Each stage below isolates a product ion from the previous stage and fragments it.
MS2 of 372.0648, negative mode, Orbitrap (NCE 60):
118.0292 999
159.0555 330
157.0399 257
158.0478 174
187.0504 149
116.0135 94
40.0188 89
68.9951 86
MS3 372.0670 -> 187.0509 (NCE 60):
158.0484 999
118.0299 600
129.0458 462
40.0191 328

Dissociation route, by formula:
C17H14N3O5S- -(C7H7NO3S)-> C10H7N2O2-
Q: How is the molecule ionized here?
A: [M+HCOO]-
Q: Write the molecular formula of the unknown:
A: C16H13N3O3S
Q: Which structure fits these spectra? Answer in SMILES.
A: c12ccc(-c3cc(C(=O)NCc4ccsc4)[nH]n3)cc1OCO2
